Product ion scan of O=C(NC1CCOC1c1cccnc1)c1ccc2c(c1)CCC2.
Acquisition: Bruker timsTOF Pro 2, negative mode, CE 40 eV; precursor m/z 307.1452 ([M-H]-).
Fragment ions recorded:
78.0344 <100>(C5H4N-) 108.0451 <24>(C6H6NO-) 160.0771 <19>(C10H10NO-) 236.1054 <8> 252.1035 <4>(C16H14NO2-)
252.1206 <4> 307.1440 <6>(C19H19N2O2-)
Ion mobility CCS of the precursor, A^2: 181.8
